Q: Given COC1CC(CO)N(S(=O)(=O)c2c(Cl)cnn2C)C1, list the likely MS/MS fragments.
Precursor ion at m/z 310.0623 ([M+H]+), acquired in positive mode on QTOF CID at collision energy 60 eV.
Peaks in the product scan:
68.0503 : 28
73.9801 : 68
80.0376 : 100
80.0501 : 41
81.0453 : 30
87.9953 : 46
89.0035 : 70
98.0608 : 30
115.0069 : 39
116.0143 : 38
117.0220 : 77
131.0007 : 23
